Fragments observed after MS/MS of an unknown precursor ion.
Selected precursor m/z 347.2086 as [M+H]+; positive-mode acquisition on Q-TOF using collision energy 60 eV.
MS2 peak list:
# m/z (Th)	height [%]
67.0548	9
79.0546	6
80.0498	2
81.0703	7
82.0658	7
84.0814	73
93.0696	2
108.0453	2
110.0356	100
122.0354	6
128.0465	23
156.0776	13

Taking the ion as [M+H]+, the neutral mass is 347.2086 - 1.0073 = 346.2013 Da.
We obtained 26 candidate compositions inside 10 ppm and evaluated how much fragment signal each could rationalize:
C16H31N2O4P -2.4 ppm, 100%
C18H26N4O3 +2.4 ppm, 100%
C17H31ClN2O3 -2.9 ppm, 99%
C12H27N8O2P +5.4 ppm, 100%
C11H23FN10O2 +6.9 ppm, 100%
Tie-break: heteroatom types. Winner C18H26N4O3 (+2.4 ppm, RDBE 8); runner-up C16H31N2O4P needs more element kinds.
Here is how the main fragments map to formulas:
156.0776 C6H10N3O2+, loss of C12H17NO
128.0465 C4H6N3O2+, loss of C14H21NO
110.0356 C4H4N3O+, loss of C14H23NO2
84.0814 C5H10N+, loss of C13H17N3O3; tetrahydropyridinium (piperidine type)
82.0658 C5H8N+, loss of C13H19N3O3
81.0703 C6H9+, loss of C12H18N4O3
67.0548 C5H7+, loss of C13H20N4O3
Hence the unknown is CCOC(=O)c1c[nH]n(C2CCN(C(=O)CC3C=CCC3)CC2)c1=N, corresponding to C18H26N4O3.
